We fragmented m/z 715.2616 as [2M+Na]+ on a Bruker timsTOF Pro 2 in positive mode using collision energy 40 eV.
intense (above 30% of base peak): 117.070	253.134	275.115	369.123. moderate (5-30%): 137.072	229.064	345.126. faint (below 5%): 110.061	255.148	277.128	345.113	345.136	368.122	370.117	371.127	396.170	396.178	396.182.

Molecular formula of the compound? C18H22N2O3S
Annotate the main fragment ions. 275.115 C16H16N2NaO+, 253.134 C16H17N2O+, 229.064 C9H13N2O3S+, 137.072 C7H9N2O+, 117.070 C9H9+
Moieties: methoxy; aniline nitrogen; sulfonamide; benzene ring
SMILES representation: O(C)c1cc(NC2CCc3ccccc32)ccc1NS(=O)(=O)CC
